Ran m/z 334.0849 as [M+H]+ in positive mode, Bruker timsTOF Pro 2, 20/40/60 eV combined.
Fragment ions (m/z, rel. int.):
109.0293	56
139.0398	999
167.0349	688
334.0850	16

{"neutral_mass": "333.0768", "fragments": "167.0349 C8H7O4+; 139.0398 C7H7O3+; 109.0293 C6H5O2+", "formula": "C17H16ClNO4", "groups": "amide; benzene ring; aryl chloride", "smiles": "c1ccc(C2CN(C(=O)COc3c(C)occc3=O)C2)cc1Cl", "name": "3-{2-[3-(3-chlorophenyl)azetidin-1-yl]-2-oxoethoxy}-2-methyl-4H-pyran-4-one"}
